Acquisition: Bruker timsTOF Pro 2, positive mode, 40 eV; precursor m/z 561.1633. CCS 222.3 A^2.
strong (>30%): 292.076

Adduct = [2M+Na]+
Formula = C13H13F2NO3
